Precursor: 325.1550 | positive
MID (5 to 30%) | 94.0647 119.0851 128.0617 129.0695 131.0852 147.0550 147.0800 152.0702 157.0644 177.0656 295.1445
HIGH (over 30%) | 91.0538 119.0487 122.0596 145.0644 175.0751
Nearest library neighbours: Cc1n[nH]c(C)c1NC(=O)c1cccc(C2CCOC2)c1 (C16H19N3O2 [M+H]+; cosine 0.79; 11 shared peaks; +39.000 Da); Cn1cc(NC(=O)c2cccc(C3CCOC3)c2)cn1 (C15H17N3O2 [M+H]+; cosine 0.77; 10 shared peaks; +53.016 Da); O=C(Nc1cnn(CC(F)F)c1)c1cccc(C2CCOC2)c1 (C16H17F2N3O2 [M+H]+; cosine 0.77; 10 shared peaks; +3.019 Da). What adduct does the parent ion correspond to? [M+H]+. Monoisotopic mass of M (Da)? 324.1474. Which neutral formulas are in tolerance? C11H22ClFN6O2 (+0.1 ppm), C19H20N2O3 (+1.0 ppm), C16H21FN2O4 (-2.5 ppm), C9H21FN8O2S (-4.6 ppm); 21 CHNOPSFCl formulas within 5 ppm. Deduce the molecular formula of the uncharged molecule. C19H20N2O3. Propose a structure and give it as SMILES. c1c(NC(=O)c2cccc(C3CCOC3)c2)cnc2c1COCC2. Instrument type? Orbitrap ID-X. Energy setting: NCE 60.
